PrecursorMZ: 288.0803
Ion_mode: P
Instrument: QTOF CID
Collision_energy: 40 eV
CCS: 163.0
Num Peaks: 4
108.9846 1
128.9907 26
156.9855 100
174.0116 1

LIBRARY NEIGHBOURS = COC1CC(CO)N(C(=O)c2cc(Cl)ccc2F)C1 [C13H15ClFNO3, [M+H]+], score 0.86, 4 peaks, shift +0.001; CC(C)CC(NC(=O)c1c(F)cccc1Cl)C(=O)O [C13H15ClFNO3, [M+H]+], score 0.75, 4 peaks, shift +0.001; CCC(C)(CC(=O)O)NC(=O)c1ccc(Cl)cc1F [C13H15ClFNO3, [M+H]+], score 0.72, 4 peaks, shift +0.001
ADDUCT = [M+H]+
CANDIDATE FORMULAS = C13H15ClFNO3 (+2.0 ppm), C11H17ClF3NS (+2.8 ppm), C6H9F4N7O2 (-8.2 ppm); 41 CHNOPSFCl formulas within 10 ppm
FORMULA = C13H15ClFNO3
PRECURSOR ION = C13H16ClFNO3+
RDBE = 6
SMILES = CC(C)N(CCC(=O)O)C(=O)c1ccc(Cl)c(F)c1
